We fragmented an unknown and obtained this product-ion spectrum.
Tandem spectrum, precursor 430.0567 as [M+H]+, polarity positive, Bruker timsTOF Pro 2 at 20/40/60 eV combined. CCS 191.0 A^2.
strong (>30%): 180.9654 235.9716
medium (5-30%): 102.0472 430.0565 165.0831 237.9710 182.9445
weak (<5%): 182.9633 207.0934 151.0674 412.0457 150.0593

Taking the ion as [M+H]+, the neutral mass is 430.0567 - 1.0073 = 429.0494 Da.
Elemental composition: C20H17BrFN3O2, +1.4 ppm, RDBE 13.
With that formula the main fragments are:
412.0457 C20H16BrFN3O+, loss of water (H2O)
207.0934 C11H12FN2O+, loss of C9H6BrNO
165.0831 C9H10FN2+, loss of C11H8BrNO2
151.0674 C8H8FN2+, loss of C12H10BrNO2
Likely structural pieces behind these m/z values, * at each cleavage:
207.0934 *CN1CCC(=O)N(C)c2cc(F)ccc21
With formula C20H17BrFN3O2, the structure that explains the spectrum is CN1C(=O)CCN(Cc2ncc(-c3ccccc3Br)o2)c2ccc(F)cc21.
